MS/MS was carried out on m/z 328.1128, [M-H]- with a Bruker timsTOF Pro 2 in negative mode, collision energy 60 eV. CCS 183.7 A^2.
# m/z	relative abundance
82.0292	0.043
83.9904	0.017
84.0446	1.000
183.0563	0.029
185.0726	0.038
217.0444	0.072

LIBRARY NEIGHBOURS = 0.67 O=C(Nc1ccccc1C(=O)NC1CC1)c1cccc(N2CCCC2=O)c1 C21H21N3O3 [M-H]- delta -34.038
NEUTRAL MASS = 329.1198
CANDIDATE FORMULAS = C17H19N3O2S (+0.8 ppm), C19H20ClNO2 (+5.5 ppm), C18H20NO3P (+6.1 ppm), C9H18ClF2N7O2 (+6.7 ppm); 52 CHNOPSFCl formulas within 10 ppm
FORMULA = C17H19N3O2S
RDBE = 10
SMILES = Cc1c(-c2ccccc2)[nH]c(SCCN2CCCC2=O)nc1=O
